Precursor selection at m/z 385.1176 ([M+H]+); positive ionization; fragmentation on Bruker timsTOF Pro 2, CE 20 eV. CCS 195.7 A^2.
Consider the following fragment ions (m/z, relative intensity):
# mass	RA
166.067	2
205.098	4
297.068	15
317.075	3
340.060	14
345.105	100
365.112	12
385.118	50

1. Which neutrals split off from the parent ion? FH (hydrogen fluoride) to 365.112; C2H7N (dimethylamine or ethylamine) to 340.060
2. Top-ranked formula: C18H16F4N2O3
3. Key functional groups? amide, benzene ring, trifluoromethyl, aryl fluoride
4. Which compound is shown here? N-ethyl-3-{2-[2-fluoro-4-(trifluoromethyl)phenoxy]acetamido}benzamide
5. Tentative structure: CCNC(=O)c1cccc(NC(=O)COc2ccc(C(F)(F)F)cc2F)c1
